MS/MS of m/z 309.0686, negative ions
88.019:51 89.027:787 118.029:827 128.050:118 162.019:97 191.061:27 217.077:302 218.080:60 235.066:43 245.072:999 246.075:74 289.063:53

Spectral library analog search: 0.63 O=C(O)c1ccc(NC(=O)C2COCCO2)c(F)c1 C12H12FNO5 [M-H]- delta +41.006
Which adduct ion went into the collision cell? [M-H]-
Which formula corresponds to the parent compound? C17H11FN2O3
Deduce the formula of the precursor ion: C17H10FN2O3-
Which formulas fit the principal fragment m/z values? 245.072 C16H9N2O-, 217.077 C15H9N2-, 128.050 C9H6N-, 118.029 C7H4NO-, 89.027 C6H3N-
Structure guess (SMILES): O=C(O)c1ccc(F)c(NC(=O)c2ccc3ncccc3c2)c1
Which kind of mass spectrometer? Bruker timsTOF Pro 2
Collision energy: 40 eV
CCS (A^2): 242.5
